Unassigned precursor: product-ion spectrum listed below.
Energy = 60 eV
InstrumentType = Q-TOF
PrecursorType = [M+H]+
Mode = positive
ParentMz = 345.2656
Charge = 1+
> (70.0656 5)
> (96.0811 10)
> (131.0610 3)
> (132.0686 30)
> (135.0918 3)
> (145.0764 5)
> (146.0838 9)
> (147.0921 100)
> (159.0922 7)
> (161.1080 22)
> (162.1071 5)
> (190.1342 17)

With [M+H]+ as the ion type, we get M = 345.2656 - 1.0073 = 344.2583.
Against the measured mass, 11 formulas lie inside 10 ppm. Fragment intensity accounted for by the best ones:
C17H33FN4O2 -1.3 ppm, 7%
C20H32N4O +2.1 ppm, 98%
C13H29FN10 +6.5 ppm, 26%
C17H36N4OS -7.7 ppm, 9%
Looks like C20H32N4O is the answer: fragments fit, +2.1 ppm, RDBE 7.
Taking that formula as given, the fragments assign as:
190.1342 C11H16N3+, loss of C9H17NO
161.1080 C10H13N2+, loss of C10H20N2O
159.0922 C10H11N2+, loss of C10H22N2O
147.0921 C9H11N2+, loss of C11H22N2O
146.0838 C9H10N2+, loss of C11H23N2O
132.0686 C8H8N2+, loss of C12H25N2O
96.0811 C6H10N+, loss of C14H23N3O
Each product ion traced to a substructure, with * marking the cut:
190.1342 *CN1CCC(c2nccc(C)n2)CC1
161.1080 *CCC(CC*)c1nccc(C)n1
159.0922 *CCC(CC*)c1nccc(C)n1
96.0811 *CN1CCC(*)CC1
Annotation: Cc1ccnc(C2CCN(CCC(=O)NCC3CCCCC3)CC2)n1, C20H32N4O
